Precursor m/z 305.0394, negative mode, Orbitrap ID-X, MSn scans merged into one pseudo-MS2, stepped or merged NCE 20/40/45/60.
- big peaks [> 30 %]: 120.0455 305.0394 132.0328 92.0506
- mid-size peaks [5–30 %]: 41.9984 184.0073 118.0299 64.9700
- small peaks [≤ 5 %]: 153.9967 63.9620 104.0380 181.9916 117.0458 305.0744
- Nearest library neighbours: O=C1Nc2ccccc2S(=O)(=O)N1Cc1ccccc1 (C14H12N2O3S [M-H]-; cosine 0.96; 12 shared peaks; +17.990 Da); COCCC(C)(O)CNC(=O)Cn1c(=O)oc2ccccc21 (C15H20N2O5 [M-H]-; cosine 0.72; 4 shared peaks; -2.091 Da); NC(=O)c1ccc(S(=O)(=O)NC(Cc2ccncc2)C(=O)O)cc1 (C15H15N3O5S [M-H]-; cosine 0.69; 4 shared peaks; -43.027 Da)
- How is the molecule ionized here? [M-H]-
- What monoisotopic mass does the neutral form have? 306.0474
- Provide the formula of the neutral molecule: C14H11FN2O3S
- What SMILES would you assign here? O=C1Nc2ccccc2S(=O)(=O)N1Cc1ccc(F)cc1
